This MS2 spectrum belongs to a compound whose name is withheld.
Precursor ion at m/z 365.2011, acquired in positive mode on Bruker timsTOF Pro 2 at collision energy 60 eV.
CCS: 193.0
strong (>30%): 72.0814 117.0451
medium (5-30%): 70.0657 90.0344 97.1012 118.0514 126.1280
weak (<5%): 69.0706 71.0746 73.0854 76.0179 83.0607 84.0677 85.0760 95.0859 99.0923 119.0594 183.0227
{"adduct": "[M+H]+", "formula": "C18H28N4O2S", "smiles": "C1CCCCC1CN(CCN(C)C)S(=O)(=O)c1cnc(C)c(C#N)c1"}
